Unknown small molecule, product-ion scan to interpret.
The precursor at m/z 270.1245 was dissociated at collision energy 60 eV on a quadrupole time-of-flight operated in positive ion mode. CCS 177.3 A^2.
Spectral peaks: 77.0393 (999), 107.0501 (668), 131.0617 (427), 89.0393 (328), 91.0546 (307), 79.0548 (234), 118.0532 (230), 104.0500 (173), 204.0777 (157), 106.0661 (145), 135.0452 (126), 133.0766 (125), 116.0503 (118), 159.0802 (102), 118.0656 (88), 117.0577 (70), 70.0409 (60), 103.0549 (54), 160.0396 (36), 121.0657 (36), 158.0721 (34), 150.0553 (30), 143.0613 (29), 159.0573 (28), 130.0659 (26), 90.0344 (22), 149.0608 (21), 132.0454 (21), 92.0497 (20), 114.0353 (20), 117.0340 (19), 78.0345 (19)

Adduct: [M+H]+
Formula: C15H15N3O2
Smiles: CC#CCCOC(=O)c1ccc(-n2cncn2)c(C)c1
